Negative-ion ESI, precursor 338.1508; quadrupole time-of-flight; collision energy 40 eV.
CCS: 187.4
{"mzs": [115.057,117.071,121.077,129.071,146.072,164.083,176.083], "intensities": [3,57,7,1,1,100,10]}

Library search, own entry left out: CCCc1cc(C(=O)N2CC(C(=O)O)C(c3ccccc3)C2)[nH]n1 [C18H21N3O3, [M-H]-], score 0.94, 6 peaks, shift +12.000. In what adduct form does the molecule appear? [M-H]-. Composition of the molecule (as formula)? C19H21N3O3. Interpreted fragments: 176.083 C9H10N3O-, 164.083 C8H10N3O-, 121.077 C7H9N2-, 117.071 C9H9-. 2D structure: c12c(C(=O)N3CC(C(=O)O)C(c4ccccc4)C3)n[nH]c1CCCC2.
